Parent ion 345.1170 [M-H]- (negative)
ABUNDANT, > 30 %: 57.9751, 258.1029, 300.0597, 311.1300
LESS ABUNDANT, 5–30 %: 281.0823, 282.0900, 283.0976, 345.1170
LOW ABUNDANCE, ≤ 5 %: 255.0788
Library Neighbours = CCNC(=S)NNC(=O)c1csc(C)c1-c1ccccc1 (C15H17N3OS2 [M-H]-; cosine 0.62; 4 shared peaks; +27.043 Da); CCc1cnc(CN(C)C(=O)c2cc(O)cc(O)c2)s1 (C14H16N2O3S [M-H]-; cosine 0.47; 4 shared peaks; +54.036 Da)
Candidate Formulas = C16H23FO5S (-2.2 ppm), C20H18N4S (-2.7 ppm), C15H21F2N2O3P (-4.4 ppm), C13H25Cl2FN2O3 (+4.8 ppm), C16H21ClF2N2O2 (-4.9 ppm); 41 CHNOPSFCl formulas within 5 ppm
Formula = C20H18N4S
Fragments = 300.0597 C18H10N3S-; 258.1029 C17H12N3-; 57.9751 CNS-
Rdbe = 14
Groups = aniline nitrogen; benzene ring; pyridine; indole
Smiles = CCNC(=S)Nc1ccc(-c2nccc3c2[nH]c2ccccc23)cc1
Name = N-[4-(9H-beta-carbolin-1-yl)phenyl]-N'-ethylthiourea
Instrument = Orbitrap ID-X
Collision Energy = stepped or merged NCE 15/20/60
